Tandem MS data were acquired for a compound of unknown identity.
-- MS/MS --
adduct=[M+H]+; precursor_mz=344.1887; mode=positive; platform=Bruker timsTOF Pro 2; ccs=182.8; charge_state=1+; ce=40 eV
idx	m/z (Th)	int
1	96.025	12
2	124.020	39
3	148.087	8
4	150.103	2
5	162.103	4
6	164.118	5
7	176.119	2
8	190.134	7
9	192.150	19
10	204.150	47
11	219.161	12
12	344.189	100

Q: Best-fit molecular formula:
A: C18H22FN5O
Q: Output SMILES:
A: c1c(F)cncc1C(=O)N1CCCC(c2nnc3n2CCCCC3)C1
